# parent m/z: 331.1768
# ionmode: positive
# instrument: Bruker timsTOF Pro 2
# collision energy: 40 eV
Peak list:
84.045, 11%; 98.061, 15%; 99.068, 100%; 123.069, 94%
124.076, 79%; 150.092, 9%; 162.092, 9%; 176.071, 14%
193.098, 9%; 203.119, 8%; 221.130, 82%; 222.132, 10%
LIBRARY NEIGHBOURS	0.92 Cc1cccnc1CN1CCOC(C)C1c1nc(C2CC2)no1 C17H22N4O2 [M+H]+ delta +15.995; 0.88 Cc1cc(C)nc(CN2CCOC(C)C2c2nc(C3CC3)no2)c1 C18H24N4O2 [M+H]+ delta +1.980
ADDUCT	[M+H]+
CANDIDATE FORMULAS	C17H22N4O3 (+1.0 ppm), C13H27FO8 (+1.6 ppm), C11H28Cl2N6O (-1.9 ppm), C16H27ClN2O3 (-4.5 ppm), C12H28F2N4S2 (-8.5 ppm); 41 CHNOPSFCl formulas within 10 ppm
FORMULA	C17H22N4O3
RDBE	9
SMILES	COc1ccnc(CN2CCOC(C)C2c2nc(C3CC3)no2)c1
